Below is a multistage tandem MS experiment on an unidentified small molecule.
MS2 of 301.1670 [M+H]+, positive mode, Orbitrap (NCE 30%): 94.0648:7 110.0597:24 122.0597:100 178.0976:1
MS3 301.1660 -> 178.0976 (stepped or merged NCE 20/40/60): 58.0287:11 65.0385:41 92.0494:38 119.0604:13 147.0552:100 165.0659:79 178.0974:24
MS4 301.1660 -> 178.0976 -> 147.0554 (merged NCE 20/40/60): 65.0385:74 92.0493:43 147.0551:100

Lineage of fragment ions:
C16H21N4O2+ -(C7H9NO)-> C9H12N3O+ -(CH5N)-> C8H7N2O+
What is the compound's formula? C16H20N4O2. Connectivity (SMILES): COc1ncccc1CN(C)C(=O)c1n[nH]c2c1CCCC2. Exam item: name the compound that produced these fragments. N-[(2-METHOXYPYRIDIN-3-YL)METHYL]-N-METHYL-4,5,6,7-TETRAHYDRO-1H-INDAZOLE-3-CARBOXAMIDE.
